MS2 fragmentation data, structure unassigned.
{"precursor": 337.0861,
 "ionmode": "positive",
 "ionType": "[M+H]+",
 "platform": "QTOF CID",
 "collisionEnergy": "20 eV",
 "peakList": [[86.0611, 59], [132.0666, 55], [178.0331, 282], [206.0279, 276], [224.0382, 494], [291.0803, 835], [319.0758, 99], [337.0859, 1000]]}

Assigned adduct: [M+H]+. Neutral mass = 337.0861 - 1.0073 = 336.0788 Da.
Elemental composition C15H16N2O5S (+2.5 ppm, RDBE 9), picked from 103 formulas within 10 ppm.
Assigned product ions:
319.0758 C15H15N2O4S+, loss of water (H2O)
291.0803 C14H15N2O3S+, loss of formic acid (or H2O + CO) (CH2O2)
206.0279 C10H8NO2S+, loss of C5H9NO3
178.0331 C9H8NOS+, loss of C6H9NO4
132.0666 C5H10NO3+, loss of C10H7NO2S
86.0611 C4H8NO+, loss of C11H9NO4S
Which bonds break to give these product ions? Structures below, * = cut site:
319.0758 *C(=O)C1COCCN1C(=O)Cc1nc(-c2cccs2)oc1C
291.0803 *C1COCCN1C(=O)Cc1nc(-c2cccs2)oc1C
206.0279 *C(=O)Cc1nc(-c2cccs2)oc1C
178.0331 *Cc1nc(-c2cccs2)oc1C
Solution: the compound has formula C15H16N2O5S and SMILES Cc1oc(-c2cccs2)nc1CC(=O)N1CCOCC1C(=O)O.
